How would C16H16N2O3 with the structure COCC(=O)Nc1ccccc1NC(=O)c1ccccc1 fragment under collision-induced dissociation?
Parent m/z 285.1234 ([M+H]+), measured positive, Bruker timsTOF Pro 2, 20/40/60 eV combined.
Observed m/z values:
{"peakList": {"77.0387": [54, "C6H5+"],"105.0339": [100, "C7H5O+"],"131.0610": [12, "C8H7N2+"],"163.0873": [6, "C9H11N2O+"],"195.0925": [2, "C13H11N2+"],"207.0926": [3, "C14H11N2+"],"225.1033": [6, "C14H13N2O+"]}}
